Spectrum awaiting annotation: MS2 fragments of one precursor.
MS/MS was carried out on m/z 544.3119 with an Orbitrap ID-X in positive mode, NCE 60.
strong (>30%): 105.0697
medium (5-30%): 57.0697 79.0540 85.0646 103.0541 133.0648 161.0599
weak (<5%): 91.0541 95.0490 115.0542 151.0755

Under [M+NH4]+, neutral M equals 544.3119 - 18.0338 = 526.2781 Da.
Candidate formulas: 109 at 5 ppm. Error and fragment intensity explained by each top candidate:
C30H45Cl2FO2 0.0 ppm, 100%
C22H39N8O5P -0.1 ppm, 100%
C23H39ClN8O4 -0.4 ppm, 100%
C27H42O10 +0.5 ppm, 100%
C28H46O5S2 -1.1 ppm, 100%
Coverage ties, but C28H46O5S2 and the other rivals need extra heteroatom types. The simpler C27H42O10 is right (+0.5 ppm; RDBE 7).
Candidate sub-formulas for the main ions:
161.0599 C10H9O2+, loss of C17H37NO8
133.0648 C9H9O+, loss of C18H37NO9
105.0697 C8H9+, loss of C19H37NO10
91.0541 C7H7+, loss of C20H39NO10
85.0646 C5H9O+, loss of C22H37NO9
79.0540 C6H7+, loss of C21H39NO10
57.0697 C4H9+, loss of C23H37NO10; butyl cation
With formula C27H42O10, the structure that explains the spectrum is CC(=O)OC1CC2C(COC(=O)CC(C)C)=COC(OC(=O)CC(C)C)C2C1(O)COC(=O)CC(C)C.
